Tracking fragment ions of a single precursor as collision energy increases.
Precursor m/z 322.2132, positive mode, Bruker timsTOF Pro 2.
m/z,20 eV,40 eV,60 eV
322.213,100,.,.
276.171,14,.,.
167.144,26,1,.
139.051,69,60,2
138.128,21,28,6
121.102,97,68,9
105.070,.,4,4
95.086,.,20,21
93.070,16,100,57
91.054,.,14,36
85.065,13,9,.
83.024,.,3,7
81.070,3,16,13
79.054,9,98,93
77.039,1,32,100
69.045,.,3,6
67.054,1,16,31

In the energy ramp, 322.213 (C17H28N3O3+) starts as the base peak and 77.039 (C6H5+) ends as it.
1. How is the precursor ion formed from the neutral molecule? [M+H]+
2. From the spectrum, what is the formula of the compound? C17H27N3O3
3. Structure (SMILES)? CCOC1CC(NC(=O)CCc2nc(C)no2)C12CCCCC2
4. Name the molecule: N-{3-ethoxyspiro[3.5]nonan-1-yl}-3-(3-methyl-1,2,4-oxadiazol-5-yl)propanamide
